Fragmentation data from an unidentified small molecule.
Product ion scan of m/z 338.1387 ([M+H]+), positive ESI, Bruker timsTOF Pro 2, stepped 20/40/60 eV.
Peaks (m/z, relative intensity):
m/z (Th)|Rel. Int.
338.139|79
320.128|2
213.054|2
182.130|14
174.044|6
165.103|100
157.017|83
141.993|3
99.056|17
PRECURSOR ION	C15H21ClN5O2+
FORMULA	C15H20ClN5O2
SMILES	Cc1nnc(CC2CCC(NC(=O)c3[nH]nc(CC)c3Cl)C2)o1
